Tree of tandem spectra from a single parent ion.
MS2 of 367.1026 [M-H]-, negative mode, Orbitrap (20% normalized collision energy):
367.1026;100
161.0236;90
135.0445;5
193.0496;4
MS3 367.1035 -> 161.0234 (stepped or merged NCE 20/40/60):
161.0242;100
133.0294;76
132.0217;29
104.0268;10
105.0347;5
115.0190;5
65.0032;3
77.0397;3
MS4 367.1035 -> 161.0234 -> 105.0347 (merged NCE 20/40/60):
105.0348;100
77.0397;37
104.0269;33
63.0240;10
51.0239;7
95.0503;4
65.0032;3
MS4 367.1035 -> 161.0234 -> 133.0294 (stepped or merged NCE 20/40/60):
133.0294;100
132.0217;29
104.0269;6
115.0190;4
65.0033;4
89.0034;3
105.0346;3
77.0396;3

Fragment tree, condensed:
C17H19O9- -(C8H14O6)-> C9H5O3- -(C2O2)-> C7H5O-
C17H19O9- -(C8H14O6)-> C9H5O3- -(CO)-> C8H5O2-
- Predicted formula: C17H20O9
- Natural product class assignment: Shikimates and Phenylpropanoids; Phenylpropanoids (C6-C3); Cinnamic acids and derivatives
- Proposed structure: COC(=O)C1(O)CC(O)C(O)C(OC(=O)C=Cc2ccc(O)c(O)c2)C1
- List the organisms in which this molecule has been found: Sinoadina racemosa, Chimarrhis turbinata and others
